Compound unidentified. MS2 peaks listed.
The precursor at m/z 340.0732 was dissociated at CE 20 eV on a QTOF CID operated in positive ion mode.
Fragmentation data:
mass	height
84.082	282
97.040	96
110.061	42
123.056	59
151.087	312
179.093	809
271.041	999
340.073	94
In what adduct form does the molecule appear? [M+H]+
Looking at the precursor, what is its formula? C14H16Cl2N5O+
Fragment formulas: 271.041 C12H13Cl2N2O+, 179.093 C8H11N4O+, 123.056 C6H7N2O+, 97.040 C4H5N2O+, 84.082 C5H10N+
Give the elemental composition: C14H15Cl2N5O
Note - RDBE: 9
Present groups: urea, benzene ring, piperidine, aryl chloride
Predicted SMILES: O=C(Nc1cccc(Cl)c1Cl)N1CCCC(n2ccnn2)C1
